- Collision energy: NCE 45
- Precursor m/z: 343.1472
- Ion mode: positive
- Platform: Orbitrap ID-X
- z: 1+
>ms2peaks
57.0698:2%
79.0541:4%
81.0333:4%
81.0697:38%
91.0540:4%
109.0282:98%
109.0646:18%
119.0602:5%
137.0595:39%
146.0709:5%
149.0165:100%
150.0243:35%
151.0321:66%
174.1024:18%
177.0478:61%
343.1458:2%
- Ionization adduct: [M+H]+
- Exact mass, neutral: 342.1402
- What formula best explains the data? C19H22N2O2S
- Assign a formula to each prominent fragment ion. 177.0478 C9H9N2S+, 151.0321 C7H7N2S+, 149.0165 C7H5N2S+, 137.0595 C8H9O2+, 109.0282 C6H5O2+
- Neutral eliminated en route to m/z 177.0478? C10H14O2
- Proposed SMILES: O(c1ccc(OCCSc2nc3ccccc3[nH]2)cc1)C(C)CC
